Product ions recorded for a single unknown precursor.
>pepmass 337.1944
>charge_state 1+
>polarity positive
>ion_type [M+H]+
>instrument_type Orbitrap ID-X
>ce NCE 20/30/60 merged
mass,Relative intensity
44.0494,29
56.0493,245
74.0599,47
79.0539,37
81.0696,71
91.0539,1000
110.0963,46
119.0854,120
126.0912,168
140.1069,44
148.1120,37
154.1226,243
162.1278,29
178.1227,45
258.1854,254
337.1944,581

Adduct [M+H]+ -> M = 337.1944 - 1.0073 = 336.1871 Da
Mass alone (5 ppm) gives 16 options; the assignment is C18H28N2O2S, error -0.1 ppm, RDBE 6.
Product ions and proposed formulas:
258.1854 C17H24NO+, loss of CH5NOS
154.1226 C9H16NO+, loss of C9H13NOS
126.0912 C7H12NO+, loss of C11H17NOS
91.0539 C7H7+, loss of C11H22N2O2S; benzyl/tropylium
56.0493 C3H6N+, loss of C15H23NO2S
Bond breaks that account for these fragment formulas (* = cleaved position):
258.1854 *CCC1(CC*)CN(CC(C)c2ccccc2)CCO1
91.0539 *C(*)c1ccccc1
The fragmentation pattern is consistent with CN=S1(=O)CCC2(CC1)CN(CC(C)c1ccccc1)CCO2, formula C18H28N2O2S.
